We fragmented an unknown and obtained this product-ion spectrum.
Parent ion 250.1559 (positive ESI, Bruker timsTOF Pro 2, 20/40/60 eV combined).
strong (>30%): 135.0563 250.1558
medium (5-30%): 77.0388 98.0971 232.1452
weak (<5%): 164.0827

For [M+H]+ the neutral molecule weighs 250.1559 - 1.0073 = 249.1486.
Within 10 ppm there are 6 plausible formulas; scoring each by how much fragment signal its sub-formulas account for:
C11H24NO3P -3.0 ppm, 96%
C13H19N3O2 +3.6 ppm, 100%
C12H24ClNO2 -3.7 ppm, 96%
C13H19N3O2 was retained as the molecular formula: +3.6 ppm, RDBE 6, best fragment agreement.
My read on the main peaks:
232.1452 C13H18N3O+, loss of water (H2O)
135.0563 C7H7N2O+, loss of C6H13NO
98.0971 C6H12N+, loss of C7H8N2O2
77.0388 C6H5+, loss of C7H15N3O2
Fragment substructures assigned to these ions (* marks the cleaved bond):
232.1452 *C1CCCN(C(=O)c2n[nH]c3c2CCC3)CC1
135.0563 *C(=O)c1n[nH]c2c1CCC2
98.0971 *C1CCCN(*)CC1
Formula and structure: C13H19N3O2; O=C(c1n[nH]c2c1CCC2)N1CCCC(O)CC1
